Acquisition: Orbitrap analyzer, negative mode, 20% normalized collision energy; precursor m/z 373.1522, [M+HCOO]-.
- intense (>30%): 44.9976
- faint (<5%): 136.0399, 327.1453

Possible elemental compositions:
C17H20N4O3 (+1.4 ppm), C14H27ClF2N2S (-3.5 ppm), C11H21N8O2P (+4.5 ppm); 21 CHNOPSFCl formulas within 5 ppm
Elemental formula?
C17H20N4O3
Mass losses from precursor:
CH2O2 (formic acid from the adduct) to 327.1453
Connectivity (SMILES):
C1CCCc2c(CNC(=O)Nc3ccc4c(c3)OCO4)nn(C)c21
